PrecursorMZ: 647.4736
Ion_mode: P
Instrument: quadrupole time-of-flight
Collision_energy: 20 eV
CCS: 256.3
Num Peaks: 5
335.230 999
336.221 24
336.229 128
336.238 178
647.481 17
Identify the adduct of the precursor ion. [2M+Na]+. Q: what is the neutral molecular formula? C17H32N2O3. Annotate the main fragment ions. 335.230 C17H32N2NaO3+.
